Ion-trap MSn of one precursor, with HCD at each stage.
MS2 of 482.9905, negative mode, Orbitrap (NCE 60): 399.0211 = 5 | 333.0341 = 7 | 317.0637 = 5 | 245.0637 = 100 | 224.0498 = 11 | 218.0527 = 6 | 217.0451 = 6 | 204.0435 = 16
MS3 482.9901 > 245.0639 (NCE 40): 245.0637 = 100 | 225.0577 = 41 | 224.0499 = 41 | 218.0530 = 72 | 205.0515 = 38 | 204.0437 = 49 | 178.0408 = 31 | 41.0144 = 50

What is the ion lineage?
C19H11Cl2F2N4O3S- -(C7H4Cl2O3S)-> C12H7F2N4-
Adduct	[M-H]-
Formula	C19H12Cl2F2N4O3S
Smiles	c1(Cl)cc(CO)c(Cl)c(S(=O)(=O)Nc2ccc(F)c(C#Cc3cnc(N)nc3)c2F)c1
Name	GCN2-IN-6
